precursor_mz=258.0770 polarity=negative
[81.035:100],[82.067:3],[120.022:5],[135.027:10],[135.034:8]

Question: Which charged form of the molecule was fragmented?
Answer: [M-H]-
Question: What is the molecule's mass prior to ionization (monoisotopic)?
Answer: 259.0845
Question: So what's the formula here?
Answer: C14H13NO4
Question: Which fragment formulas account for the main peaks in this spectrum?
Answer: 135.034 C7H5NO2-, 120.022 C7H4O2-, 81.035 C5H5O-
Question: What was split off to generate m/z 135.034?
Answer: C7H7O2
Question: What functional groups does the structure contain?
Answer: ester, amide, methoxy, benzene ring, furan
Question: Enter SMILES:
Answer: COC(=O)c1ccc(NC(=O)c2ccc(C)o2)cc1
Question: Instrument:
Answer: Bruker timsTOF Pro 2
Question: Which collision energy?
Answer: 40 eV
Question: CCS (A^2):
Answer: 164.2
